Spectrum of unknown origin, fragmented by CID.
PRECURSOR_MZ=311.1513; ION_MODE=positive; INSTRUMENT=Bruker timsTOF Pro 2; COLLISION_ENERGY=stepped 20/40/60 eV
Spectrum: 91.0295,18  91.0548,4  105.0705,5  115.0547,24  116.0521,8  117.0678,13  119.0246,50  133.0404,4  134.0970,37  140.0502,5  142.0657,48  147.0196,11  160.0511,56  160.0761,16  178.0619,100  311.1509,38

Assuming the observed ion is [M+H]+, M is 311.1513 - 1.0073 = 310.1440 Da.
10 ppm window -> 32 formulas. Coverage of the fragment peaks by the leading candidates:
C14H19FN4O3 -0.3 ppm, 93%
C15H23N2O3P -2.0 ppm, 54%
C17H18N4O2 +3.4 ppm, 95%
C14H22N4O2S -7.5 ppm, 93%
C10H15FN10O +8.4 ppm, 67%
Record: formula C17H18N4O2; mass accuracy +3.4 ppm; RDBE 11; chosen by fragment support.
Observed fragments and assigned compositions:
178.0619 C8H8N3O2+, loss of C9H11N
160.0511 C8H6N3O+, loss of C9H13NO
142.0657 C10H8N+, loss of C7H11N3O2
134.0970 C9H12N+, loss of C8H7N3O2
119.0246 C6H3N2O+, loss of C11H16N2O
115.0547 C9H7+, loss of C8H12N4O2
91.0295 C5H3N2+, loss of C12H16N2O2
Substructures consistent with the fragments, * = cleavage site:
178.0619 *C(=O)Nc1cccc(C(=O)NC)n1
134.0970 *N1CCc2ccccc2C1
115.0547 *CCc1ccccc1C*
91.0295 *Nc1cccc(*)n1
The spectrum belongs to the C17H18N4O2 compound CNC(=O)c1cccc(NC(=O)N2CCc3ccccc3C2)n1.
